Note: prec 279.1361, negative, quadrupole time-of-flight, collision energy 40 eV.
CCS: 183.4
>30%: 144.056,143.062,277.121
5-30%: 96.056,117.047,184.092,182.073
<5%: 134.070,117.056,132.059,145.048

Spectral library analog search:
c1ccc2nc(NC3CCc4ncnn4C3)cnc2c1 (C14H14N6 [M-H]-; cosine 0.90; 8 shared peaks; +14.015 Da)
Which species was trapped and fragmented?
[M-H]-
Enter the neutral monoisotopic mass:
280.1436
What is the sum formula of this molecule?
C15H16N6
MS2 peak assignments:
144.056 C8H6N3-, 143.062 C9H7N2-, 96.056 C4H6N3-
What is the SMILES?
Cc1nc2n(n1)CC(Nc1cnc3ccccc3n1)CC2
